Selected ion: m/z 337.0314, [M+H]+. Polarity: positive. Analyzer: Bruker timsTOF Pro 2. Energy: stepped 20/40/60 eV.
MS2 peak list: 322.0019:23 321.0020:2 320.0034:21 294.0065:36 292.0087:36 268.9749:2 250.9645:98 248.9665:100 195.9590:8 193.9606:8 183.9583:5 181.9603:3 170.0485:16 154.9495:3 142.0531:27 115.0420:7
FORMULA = C13H13BrN4O2
SMILES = CN(CC(N)=O)C(=O)c1cn(-c2ccc(Br)cc2)cn1
